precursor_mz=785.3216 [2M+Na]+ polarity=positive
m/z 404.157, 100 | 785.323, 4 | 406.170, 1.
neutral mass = 381.1664
formula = C19H22F3N3O2
instrument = Bruker timsTOF Pro 2
collision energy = 20 eV
ccs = 285.1
